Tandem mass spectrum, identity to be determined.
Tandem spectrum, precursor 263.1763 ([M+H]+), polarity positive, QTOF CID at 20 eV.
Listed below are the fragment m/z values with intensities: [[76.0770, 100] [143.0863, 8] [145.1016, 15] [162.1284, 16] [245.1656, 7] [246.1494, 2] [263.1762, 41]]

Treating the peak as [M+H]+ leaves a neutral of 263.1763 - 1.0073 = 262.1690 Da.
Mass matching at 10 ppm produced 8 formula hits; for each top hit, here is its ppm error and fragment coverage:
C8H22N8S +0.8 ppm, 0%
C13H27O3P -2.9 ppm, 0%
C15H22N2O2 +3.4 ppm, 32%
C14H27ClO2 -3.6 ppm, 0%
C8H19FN8O +9.3 ppm, 10%
Fragments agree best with C15H22N2O2, which has 6 rings plus double bonds and a +3.4 ppm error.
My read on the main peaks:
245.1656 C15H21N2O+, loss of water (H2O)
162.1284 C11H16N+, loss of C4H7NO2
145.1016 C11H13+, loss of C4H10N2O2
143.0863 C11H11+, loss of C4H12N2O2
76.0770 C3H10NO+, loss of C12H13NO
Fragmentation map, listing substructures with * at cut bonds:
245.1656 *CCCNC(=O)NCC1(C)Cc2ccccc2C1
162.1284 *NCC1(C)Cc2ccccc2C1
145.1016 *CC1(C)Cc2ccccc2C1
143.0863 *CC1(C)Cc2ccccc2C1
Annotated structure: 3-(3-hydroxypropyl)-1-[(2-methyl-2,3-dihydro-1H-inden-2-yl)methyl]urea (C15H22N2O2), CC1(CNC(=O)NCCCO)Cc2ccccc2C1
